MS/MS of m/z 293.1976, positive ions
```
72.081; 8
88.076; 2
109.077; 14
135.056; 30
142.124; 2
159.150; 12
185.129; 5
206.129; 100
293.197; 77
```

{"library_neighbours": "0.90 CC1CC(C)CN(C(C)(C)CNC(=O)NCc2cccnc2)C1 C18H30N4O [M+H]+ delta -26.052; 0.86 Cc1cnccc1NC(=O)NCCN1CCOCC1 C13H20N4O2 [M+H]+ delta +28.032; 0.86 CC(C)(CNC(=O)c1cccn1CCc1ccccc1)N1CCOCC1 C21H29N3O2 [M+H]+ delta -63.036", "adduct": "[M+H]+", "formula": "C15H24N4O2", "neutral_losses": "C4H9NO (morpholine) to 206.129", "smiles": "Cc1cc(NC(=O)NCC(C)(C)N2CCOCC2)ccn1", "instrument": "Bruker timsTOF Pro 2", "collision_energy": "20 eV", "ccs": "172.6"}
